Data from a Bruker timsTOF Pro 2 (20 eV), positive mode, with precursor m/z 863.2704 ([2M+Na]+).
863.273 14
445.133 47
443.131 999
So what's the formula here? C20H19F3N4O3
